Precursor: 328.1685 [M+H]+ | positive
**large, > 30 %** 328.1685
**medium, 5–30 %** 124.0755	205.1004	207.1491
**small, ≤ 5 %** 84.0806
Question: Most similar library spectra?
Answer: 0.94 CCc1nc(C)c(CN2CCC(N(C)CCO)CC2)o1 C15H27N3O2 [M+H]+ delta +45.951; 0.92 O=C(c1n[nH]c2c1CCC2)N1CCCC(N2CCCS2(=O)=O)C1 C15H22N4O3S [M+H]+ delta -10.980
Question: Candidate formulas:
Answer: C15H25N3O3S (-1.3 ppm), C12H23F2N3O5 (+2.0 ppm), C13H19F2N7O (-2.1 ppm), C16H26NO4P (+3.9 ppm); 17 CHNOPSFCl formulas within 5 ppm
Question: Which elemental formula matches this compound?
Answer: C15H25N3O3S
Question: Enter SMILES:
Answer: CC(C)c1ocnc1CN1CCCC(NS(=O)(=O)C2CC2)C1
Question: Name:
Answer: N-(1-{[5-(propan-2-yl)-1,3-oxazol-4-yl]methyl}piperidin-3-yl)cyclopropanesulfonamide
Question: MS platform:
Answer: Orbitrap ID-X
Question: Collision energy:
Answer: NCE 20
